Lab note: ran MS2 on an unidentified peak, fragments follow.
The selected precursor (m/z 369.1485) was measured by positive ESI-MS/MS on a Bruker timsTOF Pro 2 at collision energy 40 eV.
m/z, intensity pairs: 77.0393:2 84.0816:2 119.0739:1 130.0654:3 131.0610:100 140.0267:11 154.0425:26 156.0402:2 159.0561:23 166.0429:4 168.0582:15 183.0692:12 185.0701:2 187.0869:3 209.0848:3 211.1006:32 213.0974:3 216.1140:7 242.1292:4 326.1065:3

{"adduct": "[M+H]+", "neutral_mass": "368.1404", "fragments": "216.1140 C12H14N3O+; 211.1006 C11H16ClN2+; 183.0692 C9H12ClN2+; 168.0582 C9H11ClN+; 159.0561 C9H7N2O+; 154.0425 C8H9ClN+; 140.0267 C7H7ClN+; 131.0610 C8H7N2+", "formula": "C20H21ClN4O", "groups": "amide; aniline nitrogen; benzene ring; pyrazole; aryl chloride", "smiles": "O=C(Cc1ccc2cn[nH]c2c1)N1CCCN(c2ccccc2Cl)CC1"}
